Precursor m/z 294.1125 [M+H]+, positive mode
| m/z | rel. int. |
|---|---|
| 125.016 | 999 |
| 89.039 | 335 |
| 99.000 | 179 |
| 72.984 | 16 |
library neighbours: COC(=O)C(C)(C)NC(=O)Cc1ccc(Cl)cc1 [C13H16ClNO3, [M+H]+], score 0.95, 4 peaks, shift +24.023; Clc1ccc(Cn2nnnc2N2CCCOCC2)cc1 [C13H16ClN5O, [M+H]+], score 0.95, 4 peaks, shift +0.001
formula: C13H16ClN5O
diagnostic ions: 125.016 = chlorobenzyl
smiles: C1CN(c2nnnn2Cc2cccc(Cl)c2)CCCO1
instrument: Bruker timsTOF Pro 2
collision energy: 60 eV
ccs: 164.4
